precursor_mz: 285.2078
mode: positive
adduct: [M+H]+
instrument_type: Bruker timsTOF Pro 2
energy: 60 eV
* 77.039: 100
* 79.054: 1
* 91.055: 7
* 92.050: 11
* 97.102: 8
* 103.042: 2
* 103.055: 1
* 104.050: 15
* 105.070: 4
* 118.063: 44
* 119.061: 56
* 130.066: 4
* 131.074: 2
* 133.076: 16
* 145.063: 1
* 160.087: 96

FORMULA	C17H24N4
DIAGNOSTIC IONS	77.039 = phenyl
SMILES	Cn1c(CNC2CCCC2(C)C)nnc1-c1ccccc1
NAME	2,2-dimethyl-N-[(4-methyl-5-phenyl-4H-1,2,4-triazol-3-yl)methyl]cyclopentan-1-amine
